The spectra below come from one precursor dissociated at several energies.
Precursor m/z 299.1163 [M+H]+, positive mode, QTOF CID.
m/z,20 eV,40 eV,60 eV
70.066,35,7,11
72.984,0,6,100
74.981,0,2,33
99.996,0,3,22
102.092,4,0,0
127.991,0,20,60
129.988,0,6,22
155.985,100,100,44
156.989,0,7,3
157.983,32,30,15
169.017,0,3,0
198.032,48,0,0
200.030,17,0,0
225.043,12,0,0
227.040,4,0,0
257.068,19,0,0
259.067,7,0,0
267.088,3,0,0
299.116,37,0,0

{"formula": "C14H19ClN2O3", "smiles": "COCC1CCN1C(=O)c1cnc(OC(C)C)c(Cl)c1", "name": "3-chloro-5-[2-(methoxymethyl)azetidine-1-carbonyl]-2-(propan-2-yloxy)pyridine"}
